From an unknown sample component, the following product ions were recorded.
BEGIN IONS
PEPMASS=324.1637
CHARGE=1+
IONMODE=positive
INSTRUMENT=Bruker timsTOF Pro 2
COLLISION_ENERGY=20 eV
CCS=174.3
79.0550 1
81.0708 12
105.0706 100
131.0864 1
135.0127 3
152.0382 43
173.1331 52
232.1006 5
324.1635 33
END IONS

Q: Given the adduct [M+H]+, what is the neutral mass? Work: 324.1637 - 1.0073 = 323.1564 Da.
Within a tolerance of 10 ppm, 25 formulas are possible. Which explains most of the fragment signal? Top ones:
C17H23ClFN3 -0.1 ppm, 100%
C12H20F3N5O2 -1.5 ppm, 100%
C15H19F2N5O +2.0 ppm, 100%
C17H25NO3S +2.8 ppm, 100%
C17H25NO3S and C17H23ClFN3 tie on the fragments. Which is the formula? C17H25NO3S (+2.8 ppm, RDBE 6).
The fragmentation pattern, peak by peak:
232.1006 C10H18NO3S+, loss of C7H8
173.1331 C13H17+, loss of C4H9NO3S
152.0382 C4H10NO3S+, loss of C13H16
135.0127 C4H7O3S+, loss of C13H19N
105.0706 C8H9+, loss of C9H17NO3S
81.0708 C6H9+, loss of C11H17NO3S
Q: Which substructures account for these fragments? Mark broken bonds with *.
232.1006 *C1(CNC(=O)C(C)S(C)(=O)=O)CCCC1
173.1331 *CC1(c2cccc(C)c2)CCCC1
152.0382 *NC(=O)C(C)S(C)(=O)=O
135.0127 *C(=O)C(C)S(C)(=O)=O
Correct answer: Cc1cccc(C2(CNC(=O)C(C)S(C)(=O)=O)CCCC2)c1 with formula C17H25NO3S
